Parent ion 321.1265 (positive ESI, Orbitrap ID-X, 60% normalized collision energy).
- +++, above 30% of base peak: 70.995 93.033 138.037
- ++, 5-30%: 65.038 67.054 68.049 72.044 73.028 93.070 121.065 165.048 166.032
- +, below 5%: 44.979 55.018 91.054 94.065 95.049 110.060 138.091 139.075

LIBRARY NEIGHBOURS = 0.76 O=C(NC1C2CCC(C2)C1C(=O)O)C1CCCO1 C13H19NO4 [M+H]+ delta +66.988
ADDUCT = [M+H]+
NEUTRAL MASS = 320.1195
FORMULA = C16H20N2O3S
FRAGMENTS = 166.032 C8H8NOS+; 165.048 C8H9N2S+; 138.037 C7H8NS+; 121.065 C8H9O+; 93.033 C6H5O+; 73.028 C3H5O2+; 72.044 C3H6NO+; 67.054 C5H7+
SMILES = O=C(Cc1csc(C2CC2)n1)NC1C2CCC(C2)C1C(=O)O
